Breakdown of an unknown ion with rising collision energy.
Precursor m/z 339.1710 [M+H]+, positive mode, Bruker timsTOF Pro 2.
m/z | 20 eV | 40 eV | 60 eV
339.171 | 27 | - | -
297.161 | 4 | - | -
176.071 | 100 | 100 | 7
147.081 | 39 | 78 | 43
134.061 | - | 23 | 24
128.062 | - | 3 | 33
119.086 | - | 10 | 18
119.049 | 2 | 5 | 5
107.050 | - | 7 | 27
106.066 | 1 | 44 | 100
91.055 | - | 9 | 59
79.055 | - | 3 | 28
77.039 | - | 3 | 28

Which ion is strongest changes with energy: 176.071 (C10H10NO2+) at the low end, 106.066 (C7H8N+) at the high end.
Q: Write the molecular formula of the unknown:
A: C20H22N2O3
Q: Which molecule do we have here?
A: N-[2-(2,3-dihydro-1-benzofuran-5-yl)ethyl]-3-(acetamidomethyl)benzamide
Q: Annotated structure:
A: CC(=O)NCc1cccc(C(=O)NCCc2ccc3c(c2)CCO3)c1
